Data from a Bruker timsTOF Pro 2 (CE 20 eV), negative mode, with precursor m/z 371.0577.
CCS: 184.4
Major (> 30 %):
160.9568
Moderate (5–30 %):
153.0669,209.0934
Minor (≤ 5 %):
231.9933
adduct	[M-H]-
neutral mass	372.0644
candidate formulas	C16H18Cl2N2O4 (+1.7 ppm), C12H22ClN2O5PS (-6.9 ppm), C13H17ClF3N2O3P (+8.7 ppm); 170 CHNOPSFCl formulas within 10 ppm
formula	C16H18Cl2N2O4
rdbe	8
smiles	C1(=O)CC(NC(=O)C(C)Oc2ccc(Cl)cc2Cl)C(=O)N1C(C)C
